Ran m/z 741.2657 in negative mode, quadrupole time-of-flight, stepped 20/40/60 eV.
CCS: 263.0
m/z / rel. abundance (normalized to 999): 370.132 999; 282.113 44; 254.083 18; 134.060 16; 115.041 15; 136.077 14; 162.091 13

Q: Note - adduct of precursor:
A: [2M-H]-
Q: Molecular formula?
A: C20H21NO6
Q: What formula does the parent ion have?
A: C40H41N2O12-
Q: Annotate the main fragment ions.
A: 370.132 C20H20NO6-, 282.113 C17H16NO3-
Q: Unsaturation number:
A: 11
Q: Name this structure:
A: 4-[2-(2-ethoxyphenoxy)benzoyl]morpholine-2-carboxylic acid
Q: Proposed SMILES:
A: C(=O)(O)C1CN(C(=O)c2ccccc2Oc2ccccc2OCC)CCO1
